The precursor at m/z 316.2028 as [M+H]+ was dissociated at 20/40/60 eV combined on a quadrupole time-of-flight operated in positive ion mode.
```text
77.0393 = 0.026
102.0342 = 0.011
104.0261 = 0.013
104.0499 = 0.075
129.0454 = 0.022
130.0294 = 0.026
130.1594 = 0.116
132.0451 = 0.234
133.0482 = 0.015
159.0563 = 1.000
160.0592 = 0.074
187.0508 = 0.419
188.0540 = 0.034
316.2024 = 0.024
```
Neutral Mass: 315.1947
Formula: C18H25N3O2
Fragments: 187.0508 C10H7N2O2+; 159.0563 C9H7N2O+; 130.1594 C8H20N+
Groups: amide; benzene ring
Smiles: CC(C)CN(CC(C)C)C(=O)Cn1ncc2ccccc2c1=O
